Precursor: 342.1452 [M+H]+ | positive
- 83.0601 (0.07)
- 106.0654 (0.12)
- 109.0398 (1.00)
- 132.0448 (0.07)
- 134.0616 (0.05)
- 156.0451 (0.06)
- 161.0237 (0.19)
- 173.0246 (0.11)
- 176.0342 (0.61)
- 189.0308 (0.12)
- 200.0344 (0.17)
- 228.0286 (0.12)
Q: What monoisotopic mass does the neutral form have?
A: 341.1376
Q: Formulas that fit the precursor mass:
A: C18H19N3O4 (+1.1 ppm), C13H22F3N3O2S (-1.6 ppm), C10H23N5O6S (+3.0 ppm), C12H21F2N3O6 (-5.6 ppm), C14H29ClNO2PS (+10.0 ppm); 56 CHNOPSFCl formulas within 10 ppm
Q: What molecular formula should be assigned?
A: C18H19N3O4
Q: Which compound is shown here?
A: 5-(1-tert-butyl-3-methyl-1H-pyrazole-4-amido)-1-benzofuran-2-carboxylic acid
Q: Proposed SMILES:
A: Cc1nn(C(C)(C)C)cc1C(=O)Nc1ccc2oc(C(=O)O)cc2c1
Q: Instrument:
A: Bruker timsTOF Pro 2
Q: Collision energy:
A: 60 eV
Q: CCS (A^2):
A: 186.8
